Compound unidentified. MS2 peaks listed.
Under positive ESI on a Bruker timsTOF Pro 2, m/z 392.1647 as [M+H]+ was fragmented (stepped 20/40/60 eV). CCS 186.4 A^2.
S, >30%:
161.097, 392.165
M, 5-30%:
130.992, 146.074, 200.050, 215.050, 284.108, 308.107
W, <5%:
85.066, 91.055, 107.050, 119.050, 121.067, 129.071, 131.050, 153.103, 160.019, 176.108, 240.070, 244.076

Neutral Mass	391.1566
Formula	C19H25N3O4S
Rdbe	9
Groups	methoxy, sulfonamide, benzene ring, pyrrolidine, pyrazole
Smiles	COc1cccc(C2CCCN2S(=O)(=O)c2cnn(C3CCOCC3)c2)c1
